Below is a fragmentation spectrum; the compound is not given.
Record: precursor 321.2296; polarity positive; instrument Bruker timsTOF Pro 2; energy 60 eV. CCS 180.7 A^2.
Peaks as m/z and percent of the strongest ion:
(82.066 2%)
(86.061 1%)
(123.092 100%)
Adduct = [M+H]+
Neutral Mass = 320.2212
Formula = C17H28N4O2
Groups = amide; tertiary amine; morpholine; pyrazole
Smiles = Cc1nn(C)c(C)c1CNC(=O)C1COCCN1CC1CCC1
